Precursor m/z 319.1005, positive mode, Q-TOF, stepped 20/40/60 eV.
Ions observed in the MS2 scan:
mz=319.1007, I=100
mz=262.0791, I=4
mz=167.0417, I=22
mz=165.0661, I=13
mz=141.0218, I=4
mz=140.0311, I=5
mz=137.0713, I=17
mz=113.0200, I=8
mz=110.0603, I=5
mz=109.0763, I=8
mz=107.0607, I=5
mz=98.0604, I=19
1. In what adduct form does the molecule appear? [M+H]+
2. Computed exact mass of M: 318.0928
3. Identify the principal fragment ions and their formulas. 167.0417 C8H5F2N2+; 137.0713 C7H9N2O+; 113.0200 C6H3F2+; 109.0763 C6H9N2+; 107.0607 C6H7N2+
4. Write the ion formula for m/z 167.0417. C8H5F2N2+
5. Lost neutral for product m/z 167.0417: C7H8N2O2
6. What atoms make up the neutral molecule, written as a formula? C15H12F2N4O2
7. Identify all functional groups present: benzene ring, pyrimidine, aryl fluoride
8. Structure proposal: n1cn(Cc2nc(-c3ccc(F)c(F)c3)no2)c(=O)c(C)c1C
9. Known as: 3-{[3-(3,4-difluorophenyl)-1,2,4-oxadiazol-5-yl]methyl}-5,6-dimethyl-3,4-dihydropyrimidin-4-one
